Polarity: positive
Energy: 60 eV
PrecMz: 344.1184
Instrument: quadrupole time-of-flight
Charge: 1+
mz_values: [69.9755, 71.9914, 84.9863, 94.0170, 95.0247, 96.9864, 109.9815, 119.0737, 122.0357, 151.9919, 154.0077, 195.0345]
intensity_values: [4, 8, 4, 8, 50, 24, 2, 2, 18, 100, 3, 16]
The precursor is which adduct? [M+H]+. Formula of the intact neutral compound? C16H17N5O2S. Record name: N-(2-ethylphenyl)-2-{methyl[5-(1,2-oxazol-3-yl)-1,3,4-thiadiazol-2-yl]amino}acetamide. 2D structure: CCc1ccccc1NC(=O)CN(C)c1nnc(-c2ccon2)s1.
